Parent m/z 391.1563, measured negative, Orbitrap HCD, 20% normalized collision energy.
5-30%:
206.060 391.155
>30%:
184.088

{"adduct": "[M-H]-", "formula": "C25H20N4O", "smiles": "Cc1ncc(NC(=O)NC2c3ccccc3-c3ccccc32)c(-c2ccccc2)n1", "name": "TrkA-IN-1"}
